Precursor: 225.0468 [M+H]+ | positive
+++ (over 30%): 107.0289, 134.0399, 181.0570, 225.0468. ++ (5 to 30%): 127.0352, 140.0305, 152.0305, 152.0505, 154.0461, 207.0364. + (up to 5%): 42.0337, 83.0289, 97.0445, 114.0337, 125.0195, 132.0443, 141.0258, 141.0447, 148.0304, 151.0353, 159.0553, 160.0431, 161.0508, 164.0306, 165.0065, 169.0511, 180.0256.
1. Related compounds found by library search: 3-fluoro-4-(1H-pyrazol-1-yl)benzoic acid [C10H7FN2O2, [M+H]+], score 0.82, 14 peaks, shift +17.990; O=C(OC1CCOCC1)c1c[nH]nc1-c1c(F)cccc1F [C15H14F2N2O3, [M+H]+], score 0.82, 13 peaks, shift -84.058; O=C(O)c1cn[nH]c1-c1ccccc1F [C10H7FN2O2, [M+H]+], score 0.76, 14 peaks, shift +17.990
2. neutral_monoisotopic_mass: 224.0397
3. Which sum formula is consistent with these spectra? C10H6F2N2O2
4. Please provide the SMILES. O=C(O)c1cn[nH]c1-c1c(F)cccc1F
5. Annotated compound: 3-(2,6-difluorophenyl)-1H-pyrazole-4-carboxylic acid
6. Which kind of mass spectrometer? Orbitrap ID-X
7. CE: stepped or merged NCE 20/30/45/60
